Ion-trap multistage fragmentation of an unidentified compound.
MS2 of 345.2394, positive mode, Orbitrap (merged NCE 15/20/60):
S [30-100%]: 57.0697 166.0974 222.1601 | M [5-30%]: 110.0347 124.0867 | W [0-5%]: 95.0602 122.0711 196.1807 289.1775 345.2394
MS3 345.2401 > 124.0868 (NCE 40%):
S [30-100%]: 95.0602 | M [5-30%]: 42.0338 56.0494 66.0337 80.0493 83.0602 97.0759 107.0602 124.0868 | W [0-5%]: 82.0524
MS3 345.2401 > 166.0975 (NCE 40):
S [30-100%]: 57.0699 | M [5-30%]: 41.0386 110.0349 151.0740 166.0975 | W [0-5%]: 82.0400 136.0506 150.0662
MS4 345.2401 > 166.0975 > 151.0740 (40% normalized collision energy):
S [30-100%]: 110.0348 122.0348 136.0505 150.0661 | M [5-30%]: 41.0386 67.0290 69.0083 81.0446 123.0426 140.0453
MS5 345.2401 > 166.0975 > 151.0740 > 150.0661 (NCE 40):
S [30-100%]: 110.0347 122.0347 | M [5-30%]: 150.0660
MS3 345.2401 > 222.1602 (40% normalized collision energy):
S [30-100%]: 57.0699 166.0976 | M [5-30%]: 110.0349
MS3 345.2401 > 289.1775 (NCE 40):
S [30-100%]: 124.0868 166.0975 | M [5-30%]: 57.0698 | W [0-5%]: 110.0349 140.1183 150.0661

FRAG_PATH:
C18H29N6O+ -(C12H19N3O)-> C6H10N3+
C18H29N6O+ -(C10H17N3)-> C8H12N3O+ -(CH3)-> C7H9N3O+ -(H)-> C7H8N3O+
C18H29N6O+ -(C6H9N3)-> C12H20N3O+
C18H29N6O+ -(C4H8)-> C14H21N6O+
{"adduct": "[M+H]+", "formula": "C18H28N6O", "smiles": "Cc1nccc(CNC(=O)Nc2cc(C(C)(C)C)nn2C(C)(C)C)n1"}
